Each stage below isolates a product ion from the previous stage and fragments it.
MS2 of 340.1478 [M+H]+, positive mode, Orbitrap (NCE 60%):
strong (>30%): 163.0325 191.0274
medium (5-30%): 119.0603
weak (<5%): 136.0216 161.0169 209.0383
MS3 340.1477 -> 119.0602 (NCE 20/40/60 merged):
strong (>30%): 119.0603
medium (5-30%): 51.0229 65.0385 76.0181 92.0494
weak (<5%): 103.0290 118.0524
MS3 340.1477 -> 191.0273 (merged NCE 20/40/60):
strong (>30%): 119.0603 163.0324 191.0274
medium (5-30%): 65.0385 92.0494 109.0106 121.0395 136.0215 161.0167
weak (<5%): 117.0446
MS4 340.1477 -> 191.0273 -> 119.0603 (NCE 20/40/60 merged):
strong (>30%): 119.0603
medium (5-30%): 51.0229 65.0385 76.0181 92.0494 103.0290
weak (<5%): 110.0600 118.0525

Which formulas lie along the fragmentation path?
C19H22N3OS+ -(C10H15N)-> C9H7N2OS+
FORMULA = C19H21N3OS
SMILES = Cc1ccc2c(N)c(C(=O)Nc3ccc(C(C)(C)C)cc3)sc2n1
